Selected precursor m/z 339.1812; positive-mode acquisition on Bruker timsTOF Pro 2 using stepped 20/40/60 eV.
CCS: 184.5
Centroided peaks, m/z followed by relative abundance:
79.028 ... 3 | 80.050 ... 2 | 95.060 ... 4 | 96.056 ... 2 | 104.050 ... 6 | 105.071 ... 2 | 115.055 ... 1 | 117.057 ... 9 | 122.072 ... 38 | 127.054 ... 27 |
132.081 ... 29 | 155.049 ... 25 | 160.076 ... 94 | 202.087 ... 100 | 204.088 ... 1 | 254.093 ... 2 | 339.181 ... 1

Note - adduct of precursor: [M+H]+. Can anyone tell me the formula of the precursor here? C19H23N4O2+. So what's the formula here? C19H22N4O2. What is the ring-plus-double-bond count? 11. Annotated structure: CC(C)(NC(=O)c1ccc2ccccc2c1)c1noc(CN(C)C)n1.
